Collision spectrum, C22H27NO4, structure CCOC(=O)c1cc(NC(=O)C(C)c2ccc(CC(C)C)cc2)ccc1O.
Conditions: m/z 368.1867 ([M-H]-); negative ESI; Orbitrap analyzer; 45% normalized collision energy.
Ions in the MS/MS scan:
41.9979 8 CNO-
106.0290 16 C6H4NO-
107.0369 52 C6H5NO-
108.0446 15 C6H6NO-
133.0160 21 C7H3NO2-
134.0238 55 C7H4NO2-
178.0133 4 C8H4NO4-
179.0575 6 C9H9NO3-
206.0447 4 C10H8NO4-
294.1486 14 C19H20NO2-
296.1645 100 C19H22NO2-
322.1442 6 C20H20NO3-
